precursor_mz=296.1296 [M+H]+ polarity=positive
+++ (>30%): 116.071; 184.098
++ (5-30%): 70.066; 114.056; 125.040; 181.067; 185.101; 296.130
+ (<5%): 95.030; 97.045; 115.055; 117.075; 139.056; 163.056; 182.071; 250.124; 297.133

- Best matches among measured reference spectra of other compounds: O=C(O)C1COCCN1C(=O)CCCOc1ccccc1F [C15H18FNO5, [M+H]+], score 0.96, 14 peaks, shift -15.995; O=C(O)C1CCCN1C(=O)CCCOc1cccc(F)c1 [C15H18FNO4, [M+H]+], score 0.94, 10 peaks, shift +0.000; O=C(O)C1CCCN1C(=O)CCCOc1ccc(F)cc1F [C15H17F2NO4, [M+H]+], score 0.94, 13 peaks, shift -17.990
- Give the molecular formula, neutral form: C15H18FNO4
- Elemental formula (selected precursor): C15H19FNO4+
- how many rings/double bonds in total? 7
- Groups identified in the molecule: carboxylic acid, amide, benzene ring, pyrrolidine, aryl fluoride
- Give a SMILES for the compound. O=C(O)C1CCCN1C(=O)CCCOc1ccccc1F
- Instrument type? Bruker timsTOF Pro 2
- Which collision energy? stepped 20/40/60 eV
- Collision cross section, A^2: 165.8
